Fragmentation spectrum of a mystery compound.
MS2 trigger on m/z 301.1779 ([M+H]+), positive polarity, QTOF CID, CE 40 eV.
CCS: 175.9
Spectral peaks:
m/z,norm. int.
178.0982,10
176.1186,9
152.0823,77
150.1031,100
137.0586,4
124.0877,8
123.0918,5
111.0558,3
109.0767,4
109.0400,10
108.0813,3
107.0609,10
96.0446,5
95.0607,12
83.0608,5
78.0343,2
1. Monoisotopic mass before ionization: 300.1699
2. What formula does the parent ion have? C15H21N6O+
3. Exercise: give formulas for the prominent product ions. 178.0982 C9H12N3O+; 176.1186 C10H14N3+; 152.0823 C7H10N3O+; 150.1031 C8H12N3+; 124.0877 C6H10N3+; 109.0400 C5H5N2O+; 107.0609 C6H7N2+; 95.0607 C5H7N2+
4. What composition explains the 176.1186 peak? C10H14N3+
5. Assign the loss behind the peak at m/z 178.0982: C6H9N3
6. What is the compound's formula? C15H20N6O
7. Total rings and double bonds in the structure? 9
8. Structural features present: methoxy; piperazine; pyrimidine
9. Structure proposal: COc1ccnc(N2CCN(c3nc(C)cc(C)n3)CC2)n1
